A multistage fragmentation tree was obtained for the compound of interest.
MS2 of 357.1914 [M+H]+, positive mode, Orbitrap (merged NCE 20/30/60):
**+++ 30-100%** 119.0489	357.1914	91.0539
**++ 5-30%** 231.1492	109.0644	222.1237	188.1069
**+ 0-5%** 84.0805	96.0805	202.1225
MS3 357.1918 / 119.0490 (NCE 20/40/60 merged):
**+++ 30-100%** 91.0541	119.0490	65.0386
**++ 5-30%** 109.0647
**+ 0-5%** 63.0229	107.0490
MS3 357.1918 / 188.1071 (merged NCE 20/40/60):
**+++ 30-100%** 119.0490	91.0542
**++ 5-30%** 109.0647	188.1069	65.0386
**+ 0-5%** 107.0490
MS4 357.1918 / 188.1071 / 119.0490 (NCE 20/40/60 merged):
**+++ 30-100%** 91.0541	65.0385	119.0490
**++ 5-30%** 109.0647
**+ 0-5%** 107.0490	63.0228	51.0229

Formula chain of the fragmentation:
C19H25N4O3+, minus C11H18N4O2 gives C8H7O+
C19H25N4O3+, minus C7H11N3O2 gives C12H14NO+, minus C4H7N gives C8H7O+
Formula: C19H24N4O3
Smiles: Cc1cc(NC(=O)CN2CCC(NC(=O)c3ccccc3C)CC2)no1
